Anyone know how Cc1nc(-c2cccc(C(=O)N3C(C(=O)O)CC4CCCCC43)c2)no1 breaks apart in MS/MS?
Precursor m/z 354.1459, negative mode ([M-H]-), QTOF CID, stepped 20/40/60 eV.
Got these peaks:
major (>30%) at m/z 83.025 266.130 354.147.
moderate (5-30%) at m/z 116.039 159.056 241.134 268.145 310.157.
Collision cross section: 195.8
